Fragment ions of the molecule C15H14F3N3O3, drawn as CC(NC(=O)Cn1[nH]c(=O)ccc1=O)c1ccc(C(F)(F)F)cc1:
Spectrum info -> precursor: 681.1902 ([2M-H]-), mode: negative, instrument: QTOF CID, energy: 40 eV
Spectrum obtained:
111.019 ... 3
111.021 ... 6
242.082 ... 3
243.074 ... 28
340.092 ... 100 "C15H13F3N3O3-"
CCS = 244.4
